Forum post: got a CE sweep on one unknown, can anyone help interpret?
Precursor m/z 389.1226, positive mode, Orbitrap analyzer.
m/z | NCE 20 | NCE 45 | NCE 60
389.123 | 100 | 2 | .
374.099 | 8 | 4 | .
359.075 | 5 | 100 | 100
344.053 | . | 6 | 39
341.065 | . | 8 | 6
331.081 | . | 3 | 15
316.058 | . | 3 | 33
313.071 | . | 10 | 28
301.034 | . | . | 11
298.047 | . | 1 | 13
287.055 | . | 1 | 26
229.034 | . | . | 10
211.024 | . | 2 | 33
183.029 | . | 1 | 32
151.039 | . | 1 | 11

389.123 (C20H21O8+) dominates at low energy and 359.075 (C18H15O8+) at high energy.
Question: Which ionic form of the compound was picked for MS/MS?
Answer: [M+H]+
Question: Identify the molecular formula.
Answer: C20H20O8
Question: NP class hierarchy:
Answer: Shikimates and Phenylpropanoids / Flavonoids
Question: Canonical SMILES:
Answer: COc1ccc(-c2cc(=O)c3c(OC)c(OC)c(OC)c(OC)c3o2)cc1O
Question: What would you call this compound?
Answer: 3'-Demethylnobiletin
Question: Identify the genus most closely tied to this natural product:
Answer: Citrus
